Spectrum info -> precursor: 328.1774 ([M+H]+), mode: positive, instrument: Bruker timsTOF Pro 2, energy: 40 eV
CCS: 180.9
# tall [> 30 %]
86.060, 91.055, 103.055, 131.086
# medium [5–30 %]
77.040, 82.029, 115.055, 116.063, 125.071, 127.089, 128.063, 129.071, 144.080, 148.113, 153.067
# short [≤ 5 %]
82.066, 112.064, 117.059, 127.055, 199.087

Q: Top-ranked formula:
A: C17H21N5O2
Q: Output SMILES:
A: CN(C)C(=O)Cn1cc(C(=O)NCC2(c3ccccc3)CC2)nn1
